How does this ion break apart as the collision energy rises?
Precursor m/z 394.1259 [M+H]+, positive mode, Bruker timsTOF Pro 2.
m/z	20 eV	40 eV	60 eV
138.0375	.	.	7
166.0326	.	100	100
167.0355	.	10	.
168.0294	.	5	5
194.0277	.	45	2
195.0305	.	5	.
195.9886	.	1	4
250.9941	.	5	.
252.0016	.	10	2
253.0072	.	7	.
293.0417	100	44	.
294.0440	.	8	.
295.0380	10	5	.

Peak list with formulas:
293.0417 C13H13N2O2S2+
Determine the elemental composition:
C18H23N3O3S2
Report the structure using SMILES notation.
C(=C)Cn1c(SCC(=O)NCC2CCCO2)nc2sc(C)c(C)c2c1=O
